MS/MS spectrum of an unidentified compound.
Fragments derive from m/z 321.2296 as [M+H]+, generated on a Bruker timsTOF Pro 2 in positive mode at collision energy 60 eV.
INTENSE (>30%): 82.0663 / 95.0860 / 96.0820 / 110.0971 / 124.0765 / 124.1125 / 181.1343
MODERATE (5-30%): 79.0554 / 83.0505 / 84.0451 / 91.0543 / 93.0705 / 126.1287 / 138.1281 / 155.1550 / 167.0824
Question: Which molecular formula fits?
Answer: C17H28N4O2
Question: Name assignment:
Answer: N-[2-(2,5-dimethyl-1,3-oxazol-4-yl)ethyl]-7-methyl-2,7-diazaspiro[4.5]decane-2-carboxamide
Question: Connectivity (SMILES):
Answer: Cc1nc(CCNC(=O)N2CCC3(CCCN(C)C3)C2)c(C)o1
